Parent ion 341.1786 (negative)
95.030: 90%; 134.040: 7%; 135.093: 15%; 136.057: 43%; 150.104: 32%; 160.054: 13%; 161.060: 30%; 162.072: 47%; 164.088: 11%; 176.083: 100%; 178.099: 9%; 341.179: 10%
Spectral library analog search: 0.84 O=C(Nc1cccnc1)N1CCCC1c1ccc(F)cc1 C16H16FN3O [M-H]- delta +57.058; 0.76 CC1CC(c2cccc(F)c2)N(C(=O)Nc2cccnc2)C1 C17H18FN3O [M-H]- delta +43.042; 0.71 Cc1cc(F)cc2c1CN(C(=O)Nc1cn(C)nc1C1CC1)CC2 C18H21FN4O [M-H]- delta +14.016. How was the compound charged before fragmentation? [M-H]-. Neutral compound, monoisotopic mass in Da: 342.1856. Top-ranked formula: C19H23FN4O. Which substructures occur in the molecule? urea, benzene ring, pyrrolidine, pyrimidine, aryl fluoride. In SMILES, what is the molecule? CC(C)(C)c1ncc(NC(=O)N2CCCC2c2cccc(F)c2)cn1. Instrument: Bruker timsTOF Pro 2. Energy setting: 40 eV. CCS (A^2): 193.6.
